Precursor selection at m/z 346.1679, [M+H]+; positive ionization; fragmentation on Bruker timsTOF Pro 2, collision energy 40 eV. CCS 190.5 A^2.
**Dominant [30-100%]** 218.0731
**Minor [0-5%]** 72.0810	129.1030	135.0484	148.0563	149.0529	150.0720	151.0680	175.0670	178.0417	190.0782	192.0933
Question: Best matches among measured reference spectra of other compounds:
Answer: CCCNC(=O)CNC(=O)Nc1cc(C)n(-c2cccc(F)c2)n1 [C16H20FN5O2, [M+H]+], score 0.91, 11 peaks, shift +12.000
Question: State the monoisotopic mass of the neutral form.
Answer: 345.1601
Question: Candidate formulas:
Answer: C9H22ClF2N9O (+0.7 ppm), C17H20FN5O2 (+1.5 ppm), C20H19N5O (+4.8 ppm); 49 CHNOPSFCl formulas within 10 ppm
Question: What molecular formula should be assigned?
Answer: C17H20FN5O2
Question: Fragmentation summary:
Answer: 218.0731 C11H9FN3O+; 175.0670 C10H8FN2+
Question: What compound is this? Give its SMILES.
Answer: Cc1cc(NC(=O)NCC(=O)NCC2CC2)nn1-c1cccc(F)c1
